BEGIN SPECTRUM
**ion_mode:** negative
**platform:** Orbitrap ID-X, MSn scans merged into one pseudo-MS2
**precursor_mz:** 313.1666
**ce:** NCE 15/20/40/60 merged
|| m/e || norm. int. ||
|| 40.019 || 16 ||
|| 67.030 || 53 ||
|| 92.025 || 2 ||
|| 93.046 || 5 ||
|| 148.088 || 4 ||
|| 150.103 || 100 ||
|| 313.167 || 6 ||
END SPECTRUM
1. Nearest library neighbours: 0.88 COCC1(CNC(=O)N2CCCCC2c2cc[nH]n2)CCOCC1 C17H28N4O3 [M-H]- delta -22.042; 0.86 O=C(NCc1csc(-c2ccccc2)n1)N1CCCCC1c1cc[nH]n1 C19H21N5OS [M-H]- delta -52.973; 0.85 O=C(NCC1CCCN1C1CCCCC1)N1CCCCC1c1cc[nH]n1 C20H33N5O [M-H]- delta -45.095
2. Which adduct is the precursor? [M-H]-
3. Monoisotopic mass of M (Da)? 314.1743
4. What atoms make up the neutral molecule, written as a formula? C17H22N4O2
5. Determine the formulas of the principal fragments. 150.103 C8H12N3-, 67.030 C3H3N2-, 40.019 C2H2N-
6. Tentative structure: COCc1cccc(NC(=O)N2CCCCC2c2ccn[nH]2)c1
7. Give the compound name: N-[3-(methoxymethyl)phenyl]-2-(1H-pyrazol-3-yl)piperidine-1-carboxamide
